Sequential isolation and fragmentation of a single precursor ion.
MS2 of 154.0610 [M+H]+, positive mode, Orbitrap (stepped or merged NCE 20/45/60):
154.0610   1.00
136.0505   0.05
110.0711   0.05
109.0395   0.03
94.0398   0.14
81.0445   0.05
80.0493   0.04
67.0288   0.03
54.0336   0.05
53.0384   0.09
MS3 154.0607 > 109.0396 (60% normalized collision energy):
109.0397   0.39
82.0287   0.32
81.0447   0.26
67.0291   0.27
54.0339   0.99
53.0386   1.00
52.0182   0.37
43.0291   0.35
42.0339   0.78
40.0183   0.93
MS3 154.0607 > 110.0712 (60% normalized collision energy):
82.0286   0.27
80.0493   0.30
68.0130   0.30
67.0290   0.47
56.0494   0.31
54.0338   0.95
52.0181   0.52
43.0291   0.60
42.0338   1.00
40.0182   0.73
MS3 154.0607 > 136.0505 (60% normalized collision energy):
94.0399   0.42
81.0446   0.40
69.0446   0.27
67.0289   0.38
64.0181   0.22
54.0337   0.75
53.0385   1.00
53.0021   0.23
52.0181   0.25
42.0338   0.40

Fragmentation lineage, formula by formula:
C6H8N3O2+ -(CH3NO)-> C5H5N2O+
C6H8N3O2+ -(CO2)-> C5H8N3+
C6H8N3O2+ -(H2O)-> C6H6N3O+
{"formula": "C6H7N3O2", "smiles": "n12ncc(C(=O)O)c1NCC2"}
